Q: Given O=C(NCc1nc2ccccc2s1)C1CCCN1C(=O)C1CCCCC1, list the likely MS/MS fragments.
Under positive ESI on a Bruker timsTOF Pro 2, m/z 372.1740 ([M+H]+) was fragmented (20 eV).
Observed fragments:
#m/z (Th)  height  Ion
70.0652  8  C4H8N+
180.1386  77  C11H18NO+
208.1335  100  C12H18NO2+
262.1015  12  C13H16N3OS+
354.1643  13  C20H24N3OS+
372.1741  60  C20H26N3O2S+
CCS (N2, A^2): 186.6
